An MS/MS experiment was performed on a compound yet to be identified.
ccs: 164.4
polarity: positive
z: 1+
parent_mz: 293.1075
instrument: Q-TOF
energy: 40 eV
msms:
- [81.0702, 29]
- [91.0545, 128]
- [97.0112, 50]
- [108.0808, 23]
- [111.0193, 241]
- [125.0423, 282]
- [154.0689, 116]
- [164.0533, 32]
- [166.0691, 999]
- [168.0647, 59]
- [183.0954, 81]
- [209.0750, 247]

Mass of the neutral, [M+H]+ basis: 293.1075 - 1.0073 = 292.1002 Da
Got 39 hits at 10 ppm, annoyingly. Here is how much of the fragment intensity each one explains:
C10H17FN4O3S -1.1 ppm, 100%
C11H21N2O3PS -2.8 ppm, 97%
C13H16N4O2S +2.8 ppm, 100%
C12H21ClN2O2S -3.4 ppm, 85%
C10H20N4O2S2 -8.7 ppm, 88%
Coverage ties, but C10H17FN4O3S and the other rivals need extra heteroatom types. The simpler C13H16N4O2S is right (+2.8 ppm; RDBE 8).
Major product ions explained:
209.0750 C10H13N2OS+, loss of C3H4N2O
183.0954 C9H15N2S+, loss of C4H2N2O2
166.0691 C9H12NS+, loss of C4H5N3O2
154.0689 C8H12NS+, loss of C5H5N3O2
125.0423 C7H9S+, loss of C6H8N4O2
111.0193 C4H3N2O2+, loss of C9H14N2S
97.0112 C5H5S+, loss of C8H12N4O2
Matched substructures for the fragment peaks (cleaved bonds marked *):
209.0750 *C(=O)NCC1CCCc2sc(C)nc21
183.0954 *NCC1CCCc2sc(C)nc21
166.0691 *CC1CCCc2sc(C)nc21
154.0689 *C1CCCc2sc(C)nc21
Answer: 3-[(2-methyl-4,5,6,7-tetrahydro-1,3-benzothiazol-4-yl)methyl]-1-(1,2-oxazol-3-yl)urea; C13H16N4O2S; Cc1nc2c(s1)CCCC2CNC(=O)Nc1ccon1
